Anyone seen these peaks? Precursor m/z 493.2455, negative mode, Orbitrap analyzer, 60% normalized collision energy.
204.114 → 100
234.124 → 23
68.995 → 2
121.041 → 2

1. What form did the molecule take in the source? [M-H]-
2. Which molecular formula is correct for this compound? C27H34N4O5
3. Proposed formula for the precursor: C27H33N4O5-
4. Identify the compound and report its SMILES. COc1ccc(C(=O)C2CCN(CC(=O)N(Cc3nc4c(c(=O)[nH]3)COCC4)CC3CC3)CC2)cc1
5. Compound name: NVP-TNKS656
